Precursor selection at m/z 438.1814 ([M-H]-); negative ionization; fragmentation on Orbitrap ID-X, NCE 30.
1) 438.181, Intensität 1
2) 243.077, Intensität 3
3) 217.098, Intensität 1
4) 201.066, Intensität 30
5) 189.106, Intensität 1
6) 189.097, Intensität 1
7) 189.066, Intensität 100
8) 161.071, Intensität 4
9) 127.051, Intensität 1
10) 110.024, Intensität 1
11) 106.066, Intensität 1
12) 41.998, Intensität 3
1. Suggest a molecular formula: C27H25N3O3
2. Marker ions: 41.998 = cyanate
3. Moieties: amide; imide; urea; benzene ring
4. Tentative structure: Cc1cccc(N2C(=O)NC(CCC(=O)N3Cc4ccccc4-c4ccccc4C3)C2=O)c1
